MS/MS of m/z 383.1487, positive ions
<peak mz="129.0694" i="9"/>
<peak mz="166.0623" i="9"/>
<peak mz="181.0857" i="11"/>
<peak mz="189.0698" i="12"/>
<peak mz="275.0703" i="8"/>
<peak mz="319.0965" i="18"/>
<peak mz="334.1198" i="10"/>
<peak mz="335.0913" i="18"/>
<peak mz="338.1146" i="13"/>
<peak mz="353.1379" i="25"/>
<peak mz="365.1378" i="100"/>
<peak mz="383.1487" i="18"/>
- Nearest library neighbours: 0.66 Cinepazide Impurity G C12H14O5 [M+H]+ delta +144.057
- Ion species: [M+H-2H2O]+
- Formula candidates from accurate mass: C14H21F3N10S (+0.5 ppm), C22H26O8 (-0.5 ppm), C16H33ClFN2O3PS (+0.8 ppm), C21H24F2N4OS (-3.2 ppm), C14H24FN8O4P (-4.0 ppm); 83 CHNOPSFCl formulas within 5 ppm
- Which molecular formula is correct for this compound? C22H26O8
- Major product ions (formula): 365.1378 C22H21O5+, 353.1379 C21H21O5+, 338.1146 C20H18O5+, 335.0913 C20H15O5+, 319.0965 C20H15O4+
- Neutral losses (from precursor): H2O (water) to 365.1378; CH2O (formaldehyde) to 353.1379
- Contained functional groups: alcohol, methoxy, benzene ring
- Connectivity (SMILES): COc1cc(C2c3cc4c(cc3C(O)C(CO)C2CO)OCO4)cc(OC)c1OC
- Name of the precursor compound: Picropodophyllol
- Instrument: Orbitrap ID-X, MSn scans merged into one pseudo-MS2
- CE: NCE 15/20/40/60 merged
